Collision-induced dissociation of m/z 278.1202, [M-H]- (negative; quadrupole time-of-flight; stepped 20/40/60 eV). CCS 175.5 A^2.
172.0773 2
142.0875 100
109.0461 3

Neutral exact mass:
279.1271
Provide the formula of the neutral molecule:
C15H18FNO3
Compound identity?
3-[N-cyclopropyl-2-(2-fluorophenyl)acetamido]-2-methylpropanoic acid
What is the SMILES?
CC(CN(C(=O)Cc1ccccc1F)C1CC1)C(=O)O
